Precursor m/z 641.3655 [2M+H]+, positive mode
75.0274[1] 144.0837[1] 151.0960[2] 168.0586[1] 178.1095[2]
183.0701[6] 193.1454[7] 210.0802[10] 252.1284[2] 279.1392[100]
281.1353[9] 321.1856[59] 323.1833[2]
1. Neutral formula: C15H24N6S
2. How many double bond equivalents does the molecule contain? 7
3. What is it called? 1-[3-(propan-2-yl)-1,2,4-thiadiazol-5-yl]-4-[4-(propan-2-yl)-4H-1,2,4-triazol-3-yl]piperidine
4. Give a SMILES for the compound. CC(C)c1nsc(N2CCC(c3nncn3C(C)C)CC2)n1
5. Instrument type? Bruker timsTOF Pro 2
6. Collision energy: 60 eV
7. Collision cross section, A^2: 244.7
